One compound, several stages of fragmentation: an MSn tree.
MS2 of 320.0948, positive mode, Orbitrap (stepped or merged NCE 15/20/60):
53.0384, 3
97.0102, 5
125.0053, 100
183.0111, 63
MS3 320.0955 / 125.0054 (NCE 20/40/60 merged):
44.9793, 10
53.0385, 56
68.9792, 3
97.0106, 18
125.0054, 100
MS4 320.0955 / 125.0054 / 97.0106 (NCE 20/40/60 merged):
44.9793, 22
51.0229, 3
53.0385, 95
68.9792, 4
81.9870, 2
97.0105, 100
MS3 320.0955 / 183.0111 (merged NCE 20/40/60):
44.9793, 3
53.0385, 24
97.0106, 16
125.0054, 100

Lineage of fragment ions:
C16H18NO4S+, minus C10H13NO3 gives C6H5OS+, minus CO gives C5H5S+
C16H18NO4S+, minus C8H11NO gives C8H7O3S+
Question: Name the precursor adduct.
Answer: [M+H]+
Question: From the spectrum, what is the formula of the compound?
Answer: C16H17NO4S
Question: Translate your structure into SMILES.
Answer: COc1ccc(C)cc1NC(=O)COC(=O)c1sccc1C
